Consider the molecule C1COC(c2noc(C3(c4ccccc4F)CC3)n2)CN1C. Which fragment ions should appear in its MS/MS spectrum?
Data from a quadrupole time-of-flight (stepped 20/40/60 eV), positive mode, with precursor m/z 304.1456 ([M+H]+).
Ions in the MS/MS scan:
> 100.0760 (100) [C5H10NO+]
> 304.1462 (59) [C16H19FN3O2+]
> 135.0610 (20) [C9H8F+]
> 70.0655 (19) [C4H8N+]
> 115.0546 (14) [C9H7+]
> 72.0812 (9) [C4H10N+]
> 133.0452 (8) [C9H6F+]
> 109.0452 (8) [C7H6F+]
Collision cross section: 179.2
